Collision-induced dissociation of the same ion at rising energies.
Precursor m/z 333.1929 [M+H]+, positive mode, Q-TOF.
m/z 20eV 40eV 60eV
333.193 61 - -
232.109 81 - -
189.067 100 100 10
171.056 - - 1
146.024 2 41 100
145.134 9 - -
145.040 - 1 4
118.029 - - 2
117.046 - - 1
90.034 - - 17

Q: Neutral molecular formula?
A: C17H24N4O3
Q: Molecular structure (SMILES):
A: CCN(CC)C(=O)CN(C)c1nc2ccccc2c(=O)n1CCO
